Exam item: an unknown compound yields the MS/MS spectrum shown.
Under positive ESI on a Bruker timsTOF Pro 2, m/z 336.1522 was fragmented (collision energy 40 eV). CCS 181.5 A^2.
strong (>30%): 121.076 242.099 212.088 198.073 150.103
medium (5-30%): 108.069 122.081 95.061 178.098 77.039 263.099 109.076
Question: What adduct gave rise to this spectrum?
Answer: [M+H]+
Question: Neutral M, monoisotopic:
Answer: 335.1445
Question: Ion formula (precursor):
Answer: C17H20F2N3O2+
Question: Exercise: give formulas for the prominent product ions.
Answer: 242.099 C12H14F2NO2+; 212.088 C11H12F2NO+; 198.073 C10H10F2NO+; 178.098 C9H12N3O+; 150.103 C8H12N3+; 121.076 C7H9N2+; 108.069 C6H8N2+; 95.061 C5H7N2+
Question: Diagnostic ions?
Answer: 77.039 = phenyl
Question: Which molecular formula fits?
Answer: C17H19F2N3O2
Question: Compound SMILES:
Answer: Cc1ccc(CN2CCOC(c3cccc(OC(F)F)c3)C2)nn1
